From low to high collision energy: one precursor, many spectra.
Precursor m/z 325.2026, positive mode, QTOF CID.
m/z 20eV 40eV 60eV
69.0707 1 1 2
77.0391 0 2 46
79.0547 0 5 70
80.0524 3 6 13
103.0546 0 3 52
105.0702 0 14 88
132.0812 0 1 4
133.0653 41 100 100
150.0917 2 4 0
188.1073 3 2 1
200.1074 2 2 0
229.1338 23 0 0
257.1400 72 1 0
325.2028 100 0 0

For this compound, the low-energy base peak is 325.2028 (C19H25N4O+) and the high-energy base peak is 133.0653 (C9H9O+).
Question: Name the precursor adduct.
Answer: [M+H]+
Question: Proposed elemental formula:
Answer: C19H24N4O
Question: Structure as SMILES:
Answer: C1c2c(nnn2C2CC(C)C2)CCN1C(=O)c1ccc(CC)cc1
